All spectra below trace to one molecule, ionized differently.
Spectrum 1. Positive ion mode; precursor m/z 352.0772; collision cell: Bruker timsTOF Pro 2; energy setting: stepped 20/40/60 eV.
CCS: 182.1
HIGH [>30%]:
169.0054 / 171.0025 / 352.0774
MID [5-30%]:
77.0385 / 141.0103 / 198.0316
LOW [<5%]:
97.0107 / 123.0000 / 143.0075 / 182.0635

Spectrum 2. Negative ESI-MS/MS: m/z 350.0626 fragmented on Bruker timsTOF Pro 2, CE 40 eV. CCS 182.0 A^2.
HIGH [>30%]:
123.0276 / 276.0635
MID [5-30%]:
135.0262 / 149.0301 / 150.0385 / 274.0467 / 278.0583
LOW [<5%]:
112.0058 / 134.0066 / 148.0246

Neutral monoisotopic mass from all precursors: 351.0699 from 352.0772 as [M+H]+; 351.0699 from 350.0626 as [M-H]-.
formula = C17H18ClNO3S
fragments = from the [M-H]- precursor, 276.0635 C15H15ClNS-; 274.0467 C15H13ClNS-; 150.0385 C8H8NS-; 135.0262 C8H7S-; 123.0276 C7H7S-
smiles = O=C(O)c1ccc(Cl)c(CN2CC(CO)C(c3ccsc3)C2)c1
